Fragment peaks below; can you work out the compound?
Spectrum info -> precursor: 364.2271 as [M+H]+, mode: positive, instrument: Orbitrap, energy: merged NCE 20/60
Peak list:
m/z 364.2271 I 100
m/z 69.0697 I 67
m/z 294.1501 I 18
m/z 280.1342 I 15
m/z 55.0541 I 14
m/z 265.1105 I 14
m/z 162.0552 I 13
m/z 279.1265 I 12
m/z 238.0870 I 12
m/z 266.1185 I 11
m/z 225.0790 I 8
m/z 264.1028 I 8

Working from [M+H]+: M = 364.2271 - 1.0073 = 363.2198 Da.
Formula: C24H29NO2, 0.0 ppm, RDBE 11 (one of 14 candidates at 5 ppm).
The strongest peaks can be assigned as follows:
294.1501 C19H20NO2+, loss of C5H10
280.1342 C18H18NO2+, loss of C6H12
265.1105 C17H15NO2+, loss of C7H15
69.0697 C5H9+, loss of C19H21NO2
55.0541 C4H7+, loss of C20H23NO2
What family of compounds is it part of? Benzenoids / Tetralins
Our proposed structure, Cc1cc2c(cc1C1(c3ccc(C(=O)O)cn3)CC1)C(C)(C)CCC2(C)C, matches the formula C24H29NO2.
